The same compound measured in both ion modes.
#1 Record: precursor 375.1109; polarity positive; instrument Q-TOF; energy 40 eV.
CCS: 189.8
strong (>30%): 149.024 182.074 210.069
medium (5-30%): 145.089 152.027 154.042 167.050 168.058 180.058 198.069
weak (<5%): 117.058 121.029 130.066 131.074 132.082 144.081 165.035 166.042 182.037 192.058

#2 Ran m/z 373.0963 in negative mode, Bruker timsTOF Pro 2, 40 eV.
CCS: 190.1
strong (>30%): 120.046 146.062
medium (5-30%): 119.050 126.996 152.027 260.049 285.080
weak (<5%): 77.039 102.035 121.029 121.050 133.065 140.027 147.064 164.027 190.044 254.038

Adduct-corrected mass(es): 374.1036 from 375.1109 as [M+H]+; 374.1036 from 373.0963 as [M-H]-.
1. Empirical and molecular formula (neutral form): C19H19ClN2O4
2. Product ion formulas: from the [M+H]+ precursor, 210.069 C11H13ClNO+; 198.069 C10H13ClNO+; 182.074 C10H13ClN+; 180.058 C10H11ClN+; 149.024 C8H5O3+
3. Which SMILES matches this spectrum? O=C(O)c1cccc(C(=O)NCc2cc(Cl)ccc2N2CCOCC2)c1
